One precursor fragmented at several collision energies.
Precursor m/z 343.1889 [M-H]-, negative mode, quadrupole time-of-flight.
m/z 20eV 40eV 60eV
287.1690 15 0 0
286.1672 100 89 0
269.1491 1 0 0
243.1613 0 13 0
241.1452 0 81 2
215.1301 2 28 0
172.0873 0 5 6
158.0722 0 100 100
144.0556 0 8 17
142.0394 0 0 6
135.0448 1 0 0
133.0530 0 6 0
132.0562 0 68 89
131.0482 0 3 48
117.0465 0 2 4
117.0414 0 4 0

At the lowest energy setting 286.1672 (C15H20N5O-) is the base peak; at the highest, 158.0722 (C9H8N3-) is.
Question: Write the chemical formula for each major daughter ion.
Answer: 286.1672 C15H20N5O-, 243.1613 C14H19N4-, 241.1452 C14H17N4-, 215.1301 C12H15N4-, 158.0722 C9H8N3-, 144.0556 C8H6N3-, 132.0562 C7H6N3-
Question: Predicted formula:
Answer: C17H24N6O2
Question: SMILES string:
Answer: CNC(=O)NC(=O)C(C)N1CCCN(c2nc3ccccc3[nH]2)CC1
